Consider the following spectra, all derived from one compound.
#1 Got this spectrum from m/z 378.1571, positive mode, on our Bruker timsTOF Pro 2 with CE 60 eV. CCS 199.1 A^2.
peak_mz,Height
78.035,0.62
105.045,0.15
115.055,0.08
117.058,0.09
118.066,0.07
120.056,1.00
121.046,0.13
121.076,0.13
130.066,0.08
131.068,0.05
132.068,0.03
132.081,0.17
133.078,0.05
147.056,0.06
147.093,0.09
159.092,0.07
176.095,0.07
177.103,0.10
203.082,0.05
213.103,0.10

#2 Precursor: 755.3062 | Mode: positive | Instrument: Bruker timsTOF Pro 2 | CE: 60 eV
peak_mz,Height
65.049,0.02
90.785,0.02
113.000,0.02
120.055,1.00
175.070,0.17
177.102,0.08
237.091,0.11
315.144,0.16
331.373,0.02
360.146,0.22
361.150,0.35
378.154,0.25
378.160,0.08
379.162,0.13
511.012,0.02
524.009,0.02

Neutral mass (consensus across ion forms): 377.1498 from 378.1571 as [M+H]+, 377.1495 from 755.3062 as [2M+H]+
Formula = C20H19N5O3
Fragments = from the [M+H]+ precursor, 132.081 C9H10N+, 121.076 C7H9N2+, 120.056 C6H6N3+, 105.045 C6H5N2+, 78.035 C5H4N+
Smiles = c1ccc(-c2noc(CCC(=O)Nc3ccc4c(c3)CCCC(=O)N4)n2)nc1
Name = N-(2-oxo-2,3,4,5-tetrahydro-1H-1-benzazepin-7-yl)-3-[3-(pyridin-2-yl)-1,2,4-oxadiazol-5-yl]propanamide
